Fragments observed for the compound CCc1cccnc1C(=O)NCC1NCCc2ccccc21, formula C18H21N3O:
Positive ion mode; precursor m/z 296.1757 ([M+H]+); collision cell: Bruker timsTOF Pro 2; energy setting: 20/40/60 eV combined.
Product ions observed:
278.1662 999
146.0971 422
106.0657 418
296.1765 297
129.0704 265
132.0812 146
128.0625 133
117.0705 126
130.0673 91
131.0735 90
115.0547 69
78.0348 58
134.0607 53
127.0547 48
Ion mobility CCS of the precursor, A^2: 171.5
